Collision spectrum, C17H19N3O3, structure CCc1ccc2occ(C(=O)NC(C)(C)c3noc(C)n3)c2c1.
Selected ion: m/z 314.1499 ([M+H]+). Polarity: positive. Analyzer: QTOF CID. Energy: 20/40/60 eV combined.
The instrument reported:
173.061 999 C11H9O2+
115.055 88 C9H7+
130.042 85
190.087 67 C11H12NO2+
91.055 57 C7H7+
102.047 31 C8H6+
117.070 26 C9H9+
158.037 24
